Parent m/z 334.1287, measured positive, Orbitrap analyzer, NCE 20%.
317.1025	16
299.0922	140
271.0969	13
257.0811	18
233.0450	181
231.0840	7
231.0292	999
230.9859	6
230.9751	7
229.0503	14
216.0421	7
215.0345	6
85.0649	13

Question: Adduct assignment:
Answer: [M+NH4]+
Question: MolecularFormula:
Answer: C17H16O6
Question: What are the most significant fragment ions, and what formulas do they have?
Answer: 299.0922 C17H15O5+; 233.0450 C12H9O5+; 231.0292 C12H7O5+
Question: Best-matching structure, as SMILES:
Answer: C=C(C)C(O)COc1c2ccoc2c(OC)c2oc(=O)ccc12
Question: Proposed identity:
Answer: Apaensin
Question: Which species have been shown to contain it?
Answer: Angelica dahurica
